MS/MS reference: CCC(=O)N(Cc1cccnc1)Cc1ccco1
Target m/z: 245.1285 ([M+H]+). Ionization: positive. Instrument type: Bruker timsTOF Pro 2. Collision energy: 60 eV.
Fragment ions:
mz:135.0558 ab:359
mz:130.0657 ab:25
mz:107.0608 ab:426
mz:96.0443 ab:25
mz:93.0576 ab:1000
mz:92.0499 ab:220
mz:81.0334 ab:274
mz:80.0495 ab:368
mz:79.0409 ab:66
mz:78.0337 ab:36
mz:67.0415 ab:30
mz:65.0388 ab:39
